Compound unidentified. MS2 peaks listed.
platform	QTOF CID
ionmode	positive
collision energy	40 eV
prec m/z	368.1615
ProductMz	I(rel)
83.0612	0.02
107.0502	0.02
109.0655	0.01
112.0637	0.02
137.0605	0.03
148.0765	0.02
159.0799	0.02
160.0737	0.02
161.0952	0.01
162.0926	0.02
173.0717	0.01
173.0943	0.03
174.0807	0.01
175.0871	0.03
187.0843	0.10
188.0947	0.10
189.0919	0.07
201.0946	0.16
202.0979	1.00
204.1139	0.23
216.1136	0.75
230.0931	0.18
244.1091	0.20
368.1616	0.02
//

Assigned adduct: [M+H]+. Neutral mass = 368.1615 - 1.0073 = 367.1542 Da.
72 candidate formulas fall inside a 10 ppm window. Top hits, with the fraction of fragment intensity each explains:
C17H22FN3O5 -0.3 ppm, 100%
C13H21N9O2S +0.9 ppm, 100%
C20H21N3O4 +2.8 ppm, 100%
C18H23F2N3OS +3.4 ppm, 100%
C15H22ClN7O2 +5.1 ppm, 100%
Fragment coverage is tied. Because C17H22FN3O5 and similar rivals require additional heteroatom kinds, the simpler C20H21N3O4 is chosen (+2.8 ppm; RDBE 12).
Can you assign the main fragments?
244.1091 C13H14N3O2+, loss of C7H8O2
230.0931 C12H12N3O2+, loss of C8H10O2
216.1136 C12H14N3O+, loss of C8H8O3
204.1139 C11H14N3O+, loss of C9H8O3
202.0979 C11H12N3O+, loss of C9H10O3
Matched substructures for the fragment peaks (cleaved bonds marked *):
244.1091 *CC(=O)Nc1cc(-c2cccc(OC)c2)nn1C
230.0931 *C(=O)Nc1cc(-c2cccc(OC)c2)nn1C
216.1136 *CC(=O)Nc1cc(-c2cccc(*)c2)nn1C
204.1139 *Nc1cc(-c2cccc(OC)c2)nn1C
The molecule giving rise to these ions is COc1cccc(OCC(=O)Nc2cc(-c3cccc(OC)c3)nn2C)c1 (C20H21N3O4).
